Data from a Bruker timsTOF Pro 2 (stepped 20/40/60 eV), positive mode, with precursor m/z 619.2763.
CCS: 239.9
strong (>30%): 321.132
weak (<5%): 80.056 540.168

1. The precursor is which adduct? [2M+Na]+
2. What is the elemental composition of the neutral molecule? C16H18N4O2
3. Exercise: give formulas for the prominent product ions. 321.132 C16H18N4NaO2+
